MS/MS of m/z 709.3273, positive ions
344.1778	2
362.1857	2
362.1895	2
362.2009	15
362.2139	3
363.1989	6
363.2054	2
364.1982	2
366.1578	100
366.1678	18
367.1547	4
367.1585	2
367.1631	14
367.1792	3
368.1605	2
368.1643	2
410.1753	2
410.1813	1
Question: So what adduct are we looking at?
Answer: [2M+Na]+
Question: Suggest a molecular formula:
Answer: C19H22FN3O2
Question: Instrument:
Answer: Bruker timsTOF Pro 2
Question: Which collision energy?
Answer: 20 eV
Question: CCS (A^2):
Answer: 280.0
